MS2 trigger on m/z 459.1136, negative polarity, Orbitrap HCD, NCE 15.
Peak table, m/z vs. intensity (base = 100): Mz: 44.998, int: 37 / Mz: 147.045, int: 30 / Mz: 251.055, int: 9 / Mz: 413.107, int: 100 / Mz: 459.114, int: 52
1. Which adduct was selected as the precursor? [M+HCOO]-
2. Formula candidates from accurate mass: C18H22O11 (-2.0 ppm), C15H22F4N4OS2 (-4.2 ppm), C14H23F5O6S (+4.5 ppm); 112 CHNOPSFCl formulas within 5 ppm
3. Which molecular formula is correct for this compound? C18H22O11
4. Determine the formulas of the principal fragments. 413.107 C18H21O11-, 147.045 C9H7O2-, 44.998 CHO2-
5. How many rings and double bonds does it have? 8
6. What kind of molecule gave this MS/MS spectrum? Carbohydrates and carbohydrate conjugates
7. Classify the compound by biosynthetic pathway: Terpenoids / Monoterpenoids
8. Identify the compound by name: Asperuloside
9. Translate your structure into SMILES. CC(=O)OCC1=CC2OC(=O)C3=COC(OC4OC(CO)C(O)C(O)C4O)C1C32
